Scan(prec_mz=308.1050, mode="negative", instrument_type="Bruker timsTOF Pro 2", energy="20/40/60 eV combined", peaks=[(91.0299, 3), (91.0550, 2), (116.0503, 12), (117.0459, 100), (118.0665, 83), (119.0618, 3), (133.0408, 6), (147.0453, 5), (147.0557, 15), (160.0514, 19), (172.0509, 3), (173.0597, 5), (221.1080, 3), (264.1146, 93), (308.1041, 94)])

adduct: [M-H]-
neutral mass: 309.1113
formula: C17H15N3O3
precursor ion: C17H14N3O3-
fragments: 264.1146 C16H14N3O-; 118.0665 C8H8N-; 117.0459 C7H5N2-
smiles: O=C(NC(Cc1ccccc1)C(=O)O)c1ccc2nccn2c1
name: (2R)-2-({imidazo[1,2-a]pyridin-6-yl}formamido)-3-phenylpropanoic acid
